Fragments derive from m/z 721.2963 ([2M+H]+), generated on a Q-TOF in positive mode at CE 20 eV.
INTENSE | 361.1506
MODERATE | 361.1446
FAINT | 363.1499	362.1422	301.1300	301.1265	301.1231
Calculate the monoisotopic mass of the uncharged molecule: 360.1434
Formula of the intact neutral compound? C17H20N4O5
Structure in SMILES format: CC(=O)OC1CCN(C(=O)c2cnc3c(c2)c(=O)n(C)c(=O)n3C)CC1
